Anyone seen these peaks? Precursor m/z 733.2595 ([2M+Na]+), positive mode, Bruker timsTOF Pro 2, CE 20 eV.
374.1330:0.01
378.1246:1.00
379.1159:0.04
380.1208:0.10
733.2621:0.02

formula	C19H21N3O2S
